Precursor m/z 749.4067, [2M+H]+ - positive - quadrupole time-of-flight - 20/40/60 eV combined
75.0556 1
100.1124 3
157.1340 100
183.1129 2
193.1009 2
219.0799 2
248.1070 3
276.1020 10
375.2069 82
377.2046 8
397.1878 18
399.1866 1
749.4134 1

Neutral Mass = 374.1988
Formula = C16H30N4O4S
Smiles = CS(=O)(=O)N1CCC(CNC(=O)NCC(=O)NC2CCCCC2)CC1
